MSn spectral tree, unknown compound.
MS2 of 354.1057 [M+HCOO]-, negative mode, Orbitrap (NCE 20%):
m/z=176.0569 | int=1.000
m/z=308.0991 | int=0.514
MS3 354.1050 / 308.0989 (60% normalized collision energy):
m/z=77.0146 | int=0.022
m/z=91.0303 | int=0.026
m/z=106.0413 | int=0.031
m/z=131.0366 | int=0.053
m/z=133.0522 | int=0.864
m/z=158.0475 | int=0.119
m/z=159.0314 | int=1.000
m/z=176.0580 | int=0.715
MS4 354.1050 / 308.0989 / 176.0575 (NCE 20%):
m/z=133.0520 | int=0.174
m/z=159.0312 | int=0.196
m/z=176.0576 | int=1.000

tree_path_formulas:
C13H16N5O7-, minus CH2O2 gives C12H14N5O5-, minus C5H8O4 gives C7H6N5O-
{"formula": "C12H15N5O5", "class": "Pyrrolopyrimidine nucleosides and nucleotides", "np_class": "Carbohydrates; Nucleosides", "smiles": "NC(=O)c1cn(C2OC(CO)C(O)C2O)c2ncnc(N)c12", "name": "sangivamycin", "reported_from": "Streptomyces sparsogenes"}
